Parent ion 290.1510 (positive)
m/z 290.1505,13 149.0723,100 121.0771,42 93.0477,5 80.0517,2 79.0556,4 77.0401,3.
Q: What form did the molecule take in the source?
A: [M+H]+
Q: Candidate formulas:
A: C15H19N3O3 (+3.7 ppm), C12H23ClF3NO (+5.9 ppm), C9H20N7O2P (+7.3 ppm); 21 CHNOPSFCl formulas within 10 ppm
Q: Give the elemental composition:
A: C15H19N3O3
Q: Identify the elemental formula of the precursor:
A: C15H20N3O3+
Q: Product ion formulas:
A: 149.0723 C8H9N2O+; 121.0771 C7H9N2+; 79.0556 C6H7+
Q: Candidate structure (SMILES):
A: Cc1nccc(CCC(=O)NC2CC(C(=O)O)C3CC23)n1
Q: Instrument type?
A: Bruker timsTOF Pro 2
Q: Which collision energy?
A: stepped 20/40/60 eV
